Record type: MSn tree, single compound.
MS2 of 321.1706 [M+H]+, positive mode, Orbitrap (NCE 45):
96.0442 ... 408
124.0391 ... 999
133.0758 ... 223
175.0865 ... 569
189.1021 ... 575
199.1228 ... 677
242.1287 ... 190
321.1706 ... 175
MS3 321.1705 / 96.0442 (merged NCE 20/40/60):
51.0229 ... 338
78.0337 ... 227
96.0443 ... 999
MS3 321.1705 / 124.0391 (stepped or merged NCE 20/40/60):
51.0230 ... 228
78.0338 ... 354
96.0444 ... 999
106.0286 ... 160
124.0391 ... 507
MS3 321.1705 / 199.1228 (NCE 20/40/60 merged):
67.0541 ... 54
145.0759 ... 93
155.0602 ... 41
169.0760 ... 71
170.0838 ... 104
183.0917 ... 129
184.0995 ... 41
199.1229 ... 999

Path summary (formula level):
C19H21N4O+, minus C14H15N3 gives C5H6NO+
C19H21N4O+, minus C6H6N2O gives C13H15N2+
- Best-fit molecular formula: C19H20N4O
- What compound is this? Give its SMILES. Cn1c(C2CCCCN2C(=O)c2ccccn2)nc2ccccc21
